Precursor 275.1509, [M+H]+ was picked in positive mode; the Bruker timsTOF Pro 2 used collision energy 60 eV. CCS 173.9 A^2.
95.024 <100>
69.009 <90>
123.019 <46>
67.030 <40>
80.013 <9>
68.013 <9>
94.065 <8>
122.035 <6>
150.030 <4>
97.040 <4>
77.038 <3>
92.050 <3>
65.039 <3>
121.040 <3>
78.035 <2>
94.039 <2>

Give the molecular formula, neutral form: C14H18N4O2. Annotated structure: CCCn1nc(-c2nc(C3CC3(C)C)no2)ccc1=O.
